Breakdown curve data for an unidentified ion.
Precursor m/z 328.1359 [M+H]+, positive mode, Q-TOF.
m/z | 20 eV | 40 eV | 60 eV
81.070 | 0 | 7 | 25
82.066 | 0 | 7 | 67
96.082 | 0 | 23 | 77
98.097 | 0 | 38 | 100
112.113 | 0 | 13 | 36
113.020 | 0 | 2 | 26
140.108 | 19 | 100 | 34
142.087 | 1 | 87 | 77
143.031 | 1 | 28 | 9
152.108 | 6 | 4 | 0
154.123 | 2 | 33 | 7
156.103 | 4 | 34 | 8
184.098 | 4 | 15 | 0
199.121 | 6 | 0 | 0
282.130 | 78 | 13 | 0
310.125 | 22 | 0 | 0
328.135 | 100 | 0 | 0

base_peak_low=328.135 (C16H20F2NO4+); base_peak_high=98.097 (C6H12N+)
fragments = 310.125 C16H18F2NO3+, 282.130 C15H18F2NO2+, 156.103 C8H14NO2+, 154.123 C9H16NO+, 143.031 C7H5F2O+, 142.087 C7H12NO2+, 140.108 C8H14NO+, 113.020 C6H3F2+
formula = C16H19F2NO4
smiles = O=C(O)CC1CCCN(C(=O)COc2ccc(F)cc2F)CC1
